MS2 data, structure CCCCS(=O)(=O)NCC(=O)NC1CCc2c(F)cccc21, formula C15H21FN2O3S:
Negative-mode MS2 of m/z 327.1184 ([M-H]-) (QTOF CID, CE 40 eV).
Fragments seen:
    mz: 207.0947, intensity: 87
    mz: 136.0427, intensity: 15
    mz: 133.0464, intensity: 100
    mz: 130.0669, intensity: 4
    mz: 121.0332, intensity: 18
    mz: 95.0308, intensity: 6
    mz: 79.9813, intensity: 11
    mz: 78.9737, intensity: 2
    mz: 73.0410, intensity: 50
    mz: 63.9633, intensity: 20
